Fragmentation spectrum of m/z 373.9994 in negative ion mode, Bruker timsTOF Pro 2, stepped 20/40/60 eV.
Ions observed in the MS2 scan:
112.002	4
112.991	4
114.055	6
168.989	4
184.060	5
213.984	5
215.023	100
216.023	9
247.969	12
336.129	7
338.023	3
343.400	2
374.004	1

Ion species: [M-H]-. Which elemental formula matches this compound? C13H14Cl2F3NO2S. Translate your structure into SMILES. c1(Cl)ccc(CSCC(=O)NCCC(O)C(F)(F)F)c(Cl)c1.
